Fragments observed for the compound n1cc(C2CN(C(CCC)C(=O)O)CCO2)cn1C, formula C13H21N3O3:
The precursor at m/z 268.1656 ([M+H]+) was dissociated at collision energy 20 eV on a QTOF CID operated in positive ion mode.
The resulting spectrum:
Dominant (> 30 %) at m/z 167.1062 268.1666.
Intermediate (5–30 %) at m/z 109.0772 116.1080 136.0878 144.1027.
Minor (≤ 5 %) at m/z 222.1611 224.1764.
